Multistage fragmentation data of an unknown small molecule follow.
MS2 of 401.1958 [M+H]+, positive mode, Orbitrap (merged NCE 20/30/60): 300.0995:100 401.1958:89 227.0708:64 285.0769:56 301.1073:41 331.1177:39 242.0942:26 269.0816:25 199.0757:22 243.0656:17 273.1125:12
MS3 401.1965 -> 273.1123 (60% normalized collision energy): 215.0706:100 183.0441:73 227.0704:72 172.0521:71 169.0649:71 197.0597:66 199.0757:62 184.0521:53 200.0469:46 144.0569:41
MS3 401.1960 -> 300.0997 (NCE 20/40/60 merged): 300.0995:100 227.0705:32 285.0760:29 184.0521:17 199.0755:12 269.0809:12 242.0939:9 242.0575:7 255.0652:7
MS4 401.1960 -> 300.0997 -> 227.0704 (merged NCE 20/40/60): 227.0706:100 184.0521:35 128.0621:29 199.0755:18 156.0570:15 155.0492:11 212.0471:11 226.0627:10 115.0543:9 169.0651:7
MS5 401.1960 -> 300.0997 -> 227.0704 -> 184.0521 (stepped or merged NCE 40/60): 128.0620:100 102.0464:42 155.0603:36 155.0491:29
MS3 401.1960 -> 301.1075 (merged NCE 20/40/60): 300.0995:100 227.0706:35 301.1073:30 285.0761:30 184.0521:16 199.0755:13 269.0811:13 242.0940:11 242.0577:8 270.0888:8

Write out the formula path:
C23H29O6+ -(C7H12O2)-> C16H17O4+
C23H29O6+ -(C6H13O)-> C17H16O5+
C23H29O6+ -(C6H12O)-> C17H17O5+
Question: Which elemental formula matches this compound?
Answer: C23H28O6
Question: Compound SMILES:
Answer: COc1cc2c(c(OC)c1OC)-c1c(cc3c(c1OC)OCO3)CC(C)C(C)C2
Question: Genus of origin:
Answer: Schisandra
